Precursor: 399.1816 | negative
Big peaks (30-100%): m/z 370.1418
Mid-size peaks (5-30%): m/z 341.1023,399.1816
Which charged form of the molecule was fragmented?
[M-H]-
Elemental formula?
C24H24N4O2
Looking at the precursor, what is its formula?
C24H23N4O2-
Resolved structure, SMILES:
CCOc1ccc(Nc2nc3ccccc3nc2Nc2ccc(OCC)cc2)cc1
MS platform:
Orbitrap ID-X
Energy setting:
NCE 30%
